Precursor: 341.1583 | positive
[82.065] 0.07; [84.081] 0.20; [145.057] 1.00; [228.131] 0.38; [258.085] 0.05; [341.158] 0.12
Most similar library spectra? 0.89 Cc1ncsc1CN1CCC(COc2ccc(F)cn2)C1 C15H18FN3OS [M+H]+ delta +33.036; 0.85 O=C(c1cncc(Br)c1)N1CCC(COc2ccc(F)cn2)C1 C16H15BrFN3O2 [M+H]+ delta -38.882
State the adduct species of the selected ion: [M+H]+
Which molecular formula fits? C16H19F3N4O
Report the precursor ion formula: C16H20F3N4O+
Label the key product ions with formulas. 228.131 C11H16F2N3+; 145.057 C6H7F2N2+; 84.081 C5H10N+
Annotated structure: Fc1cccnc1OC1CCN(Cc2cnn(CC(F)F)c2)CC1
Instrument: Orbitrap ID-X
Which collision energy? NCE 20%
